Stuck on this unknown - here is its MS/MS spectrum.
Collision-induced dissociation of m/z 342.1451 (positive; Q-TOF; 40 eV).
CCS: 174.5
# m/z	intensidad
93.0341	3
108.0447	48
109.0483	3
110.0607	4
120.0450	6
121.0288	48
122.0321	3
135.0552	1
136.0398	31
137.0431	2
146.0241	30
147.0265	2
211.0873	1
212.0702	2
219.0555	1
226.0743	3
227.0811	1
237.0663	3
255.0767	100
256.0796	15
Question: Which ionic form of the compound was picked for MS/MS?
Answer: [M+H]+
Question: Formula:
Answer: C18H19N3O4
Question: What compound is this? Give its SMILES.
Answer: Cn1c(C(=O)Nc2ccc(C(=O)N3CCOCC3)cc2)cccc1=O
